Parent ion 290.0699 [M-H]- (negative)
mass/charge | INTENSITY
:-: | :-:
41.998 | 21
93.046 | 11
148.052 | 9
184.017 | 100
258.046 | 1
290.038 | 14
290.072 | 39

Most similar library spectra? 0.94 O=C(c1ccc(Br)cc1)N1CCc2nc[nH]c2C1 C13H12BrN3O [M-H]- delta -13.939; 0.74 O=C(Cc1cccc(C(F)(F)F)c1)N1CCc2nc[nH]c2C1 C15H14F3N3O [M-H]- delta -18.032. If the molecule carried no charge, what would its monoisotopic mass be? 291.0775. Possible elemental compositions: C9H19F2NO3S2 (-0.9 ppm), C14H14ClN3O2 (-1.0 ppm), C8H14F4N3O2P (+4.1 ppm); 20 CHNOPSFCl formulas within 5 ppm. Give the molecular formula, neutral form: C14H14ClN3O2. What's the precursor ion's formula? C14H13ClN3O2-. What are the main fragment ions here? 184.017 C8H7ClNO2-; 93.046 C5H5N2-; 41.998 CNO-. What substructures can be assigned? amide; methoxy; benzene ring; imidazole; aryl chloride. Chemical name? 5-(4-CHLORO-2-METHOXYBENZOYL)-4,5,6,7-TETRAHYDRO-1H-IMIDAZO[4,5-C]PYRIDINE. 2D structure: COc1cc(Cl)ccc1C(=O)N1CCc2nc[nH]c2C1. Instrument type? Orbitrap ID-X. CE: NCE 20%.
